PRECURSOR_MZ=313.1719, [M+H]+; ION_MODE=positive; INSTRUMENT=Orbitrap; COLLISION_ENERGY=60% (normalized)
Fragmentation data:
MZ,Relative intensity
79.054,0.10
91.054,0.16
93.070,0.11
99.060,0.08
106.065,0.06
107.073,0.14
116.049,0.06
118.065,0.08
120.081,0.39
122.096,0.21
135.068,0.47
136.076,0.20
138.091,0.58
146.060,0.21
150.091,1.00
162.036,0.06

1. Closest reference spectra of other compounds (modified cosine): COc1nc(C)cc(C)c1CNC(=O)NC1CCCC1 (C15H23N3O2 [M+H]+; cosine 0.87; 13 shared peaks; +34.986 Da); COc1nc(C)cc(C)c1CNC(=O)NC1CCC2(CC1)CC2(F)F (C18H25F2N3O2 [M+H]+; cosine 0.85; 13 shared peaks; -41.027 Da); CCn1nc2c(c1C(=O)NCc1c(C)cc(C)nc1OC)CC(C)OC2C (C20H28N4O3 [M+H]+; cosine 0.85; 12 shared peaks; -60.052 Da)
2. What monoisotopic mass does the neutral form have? 312.1649
3. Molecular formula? C16H22F2N2O2
4. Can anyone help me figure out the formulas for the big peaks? 150.091 C9H12NO+; 146.060 C9H8NO+; 138.091 C8H12NO+; 135.068 C8H9NO+; 120.081 C8H10N+
5. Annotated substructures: amide; methoxy; pyridine
6. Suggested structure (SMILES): COc1nc(C)cc(C)c1CNC(=O)C1CCC(F)(F)CC1
